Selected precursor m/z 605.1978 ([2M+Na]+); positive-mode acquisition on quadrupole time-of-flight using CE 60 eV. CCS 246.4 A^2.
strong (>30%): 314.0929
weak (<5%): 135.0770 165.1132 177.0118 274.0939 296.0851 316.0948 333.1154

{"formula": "C14H17N3O2S", "smiles": "CN(C(=O)c1cc(-c2cccs2)n[nH]1)C1CCCC1O"}
